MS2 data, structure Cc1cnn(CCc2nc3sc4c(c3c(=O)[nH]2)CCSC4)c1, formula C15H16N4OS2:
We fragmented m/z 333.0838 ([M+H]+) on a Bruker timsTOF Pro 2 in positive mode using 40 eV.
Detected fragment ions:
MAJOR: 251.031, 152.017, 205.043
MODERATE: 253.028
MINOR: 154.013, 198.004, 207.039, 164.016
